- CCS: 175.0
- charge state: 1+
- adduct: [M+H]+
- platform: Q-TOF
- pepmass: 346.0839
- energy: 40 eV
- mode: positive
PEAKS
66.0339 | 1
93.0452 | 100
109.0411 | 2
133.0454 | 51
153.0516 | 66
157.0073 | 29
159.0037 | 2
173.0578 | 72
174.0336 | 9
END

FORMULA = C14H14F3N3O2S
FRAGMENTS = 173.0578 C9H8F3+, 157.0073 C5H5N2O2S+, 153.0516 C9H7F2+, 93.0452 C5H5N2+
SMILES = CC(Nc1ncccc1S(N)(=O)=O)c1ccc(C(F)(F)F)cc1
NAME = 2-({1-[4-(trifluoromethyl)phenyl]ethyl}amino)pyridine-3-sulfonamide
